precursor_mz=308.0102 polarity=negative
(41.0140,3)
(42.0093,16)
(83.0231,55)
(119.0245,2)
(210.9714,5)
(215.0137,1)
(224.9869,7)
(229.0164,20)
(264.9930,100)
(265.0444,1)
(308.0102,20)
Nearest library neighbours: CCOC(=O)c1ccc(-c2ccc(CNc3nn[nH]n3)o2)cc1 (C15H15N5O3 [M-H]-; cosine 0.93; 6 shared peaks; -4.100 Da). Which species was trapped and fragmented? [M-H]-. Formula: C12H9Cl2N5O. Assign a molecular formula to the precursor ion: C12H8Cl2N5O-. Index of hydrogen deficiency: 10. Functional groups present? benzene ring, furan, aryl chloride. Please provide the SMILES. Clc1ccc(Cl)c(-c2ccc(CNc3nn[nH]n3)o2)c1. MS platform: Orbitrap ID-X. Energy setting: NCE 30%.
